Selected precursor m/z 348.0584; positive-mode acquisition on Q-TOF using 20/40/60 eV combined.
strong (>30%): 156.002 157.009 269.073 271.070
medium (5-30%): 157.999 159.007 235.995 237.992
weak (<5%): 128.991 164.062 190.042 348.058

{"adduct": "[M+H]+", "neutral_mass": "347.0507", "precursor_ion": "C13H16ClFN3O3S+", "fragments": "235.995 C8H8ClFNO2S+, 156.002 C7H4ClFN+, 128.991 C6H3ClF+", "formula": "C13H15ClFN3O3S", "rdbe": "7", "groups": "aniline nitrogen; sulfonamide; benzene ring; aryl fluoride; aryl chloride", "smiles": "CCCc1nc(CN(c2ccc(Cl)cc2F)S(C)(=O)=O)no1"}
